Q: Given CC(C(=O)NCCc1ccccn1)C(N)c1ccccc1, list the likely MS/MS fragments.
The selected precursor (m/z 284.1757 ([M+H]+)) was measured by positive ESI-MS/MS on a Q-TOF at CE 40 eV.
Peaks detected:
over 30%:
106.0659
5 to 30%:
78.0348 / 149.0717
Ion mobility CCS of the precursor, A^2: 165.2
